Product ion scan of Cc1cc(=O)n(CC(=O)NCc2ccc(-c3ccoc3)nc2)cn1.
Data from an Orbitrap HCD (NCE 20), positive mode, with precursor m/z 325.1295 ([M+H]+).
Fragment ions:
mz,intensity,formula
151.0501,855,C7H7N2O2+
158.0600,802,C10H8NO+
175.0867,199,C10H11N2O+
325.1295,999,C17H17N4O3+
